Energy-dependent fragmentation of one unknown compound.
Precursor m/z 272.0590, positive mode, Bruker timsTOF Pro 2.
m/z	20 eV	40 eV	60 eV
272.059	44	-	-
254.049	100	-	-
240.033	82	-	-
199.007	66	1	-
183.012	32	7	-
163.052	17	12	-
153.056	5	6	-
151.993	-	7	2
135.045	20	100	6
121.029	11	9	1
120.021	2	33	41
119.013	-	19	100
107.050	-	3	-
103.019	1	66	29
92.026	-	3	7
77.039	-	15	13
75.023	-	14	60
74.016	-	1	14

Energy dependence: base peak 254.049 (C11H12NO4S+) at low CE -> 119.013 (C7H3O2+) at high CE.
{"adduct": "[M+H]+", "fragments": "254.049 C11H12NO4S+; 240.033 C10H10NO4S+; 199.007 C8H7O4S+; 183.012 C8H7O3S+; 135.045 C8H7O2+; 121.029 C7H5O2+; 120.021 C7H4O2+; 119.013 C7H3O2+", "formula": "C11H13NO5S", "name": "methyl 4-[(methylcarbamoyl)methanesulfonyl]benzoate", "smiles": "CNC(=O)CS(=O)(=O)c1ccc(C(=O)OC)cc1"}
